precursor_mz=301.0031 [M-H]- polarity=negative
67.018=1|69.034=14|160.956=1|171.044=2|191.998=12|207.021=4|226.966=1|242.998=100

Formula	C13H12Cl2O4
Class	Benzene and substituted derivatives / Phenoxyacetic acid derivatives
Name	Ethacrynic acid
Smiles	C=C(CC)C(=O)c1ccc(OCC(=O)O)c(Cl)c1Cl
Instrument	Orbitrap ID-X
Collision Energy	NCE 15/20/60 merged
